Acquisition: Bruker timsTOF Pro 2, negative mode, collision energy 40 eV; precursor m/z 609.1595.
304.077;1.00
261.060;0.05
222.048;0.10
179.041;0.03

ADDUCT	[2M-H]-
FORMULA	C12H9F2N7O
FRAGMENTS	179.041 C9H5F2N2-
SMILES	O=C(NCc1nnn[nH]1)c1ccn(-c2ccc(F)cc2F)n1
